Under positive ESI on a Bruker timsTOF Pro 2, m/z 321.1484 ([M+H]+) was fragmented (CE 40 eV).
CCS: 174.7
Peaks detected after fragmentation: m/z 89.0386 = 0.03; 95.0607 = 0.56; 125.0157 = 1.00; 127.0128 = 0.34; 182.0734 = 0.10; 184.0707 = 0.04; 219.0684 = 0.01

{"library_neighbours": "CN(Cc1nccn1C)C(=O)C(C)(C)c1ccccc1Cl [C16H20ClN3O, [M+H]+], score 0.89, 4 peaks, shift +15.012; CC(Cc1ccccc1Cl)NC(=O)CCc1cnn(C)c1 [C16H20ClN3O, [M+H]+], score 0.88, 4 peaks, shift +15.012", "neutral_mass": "320.1404", "formula": "C16H21ClN4O", "fragments": "182.0734 C10H13ClN+, 125.0157 C7H6Cl+, 95.0607 C5H7N2+", "diagnostic_ions": "125.0157 = chlorobenzyl", "groups": "amide, tertiary amine, benzene ring, pyrazole, aryl chloride", "smiles": "CCN(CC(=O)NCc1cnn(C)c1)Cc1ccccc1Cl"}
